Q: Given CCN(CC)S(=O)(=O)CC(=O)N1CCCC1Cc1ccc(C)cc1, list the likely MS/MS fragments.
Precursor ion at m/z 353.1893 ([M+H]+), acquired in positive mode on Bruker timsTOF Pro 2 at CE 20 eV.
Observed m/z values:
'74.0971' '0.154' (C4H12N+) / '105.0703' '0.037' (C8H9+) / '159.1173' '0.113' (C12H15+) / '176.1439' '0.022' (C12H18N+) / '178.0538' '0.038' (C6H12NO3S+) / '188.1437' '0.042' (C13H18N+) / '195.0802' '0.036' / '200.1437' '0.046' (C14H18N+) / '202.1232' '0.061' (C13H16NO+) / '216.1387' '0.280' (C14H18NO+) / '280.1008' '1.000' (C14H18NO3S+) / '353.1899' '0.160' (C18H29N2O3S+)
